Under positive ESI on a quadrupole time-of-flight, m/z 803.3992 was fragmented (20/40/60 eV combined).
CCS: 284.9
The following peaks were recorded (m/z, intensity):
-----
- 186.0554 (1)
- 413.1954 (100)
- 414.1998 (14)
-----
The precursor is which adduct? [2M+Na]+
Suggest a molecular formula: C23H26N4O2
Write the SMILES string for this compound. Cc1cccc(C(=O)N2CCC(C3OCCC3Nc3ccc(C#N)cn3)CC2)c1
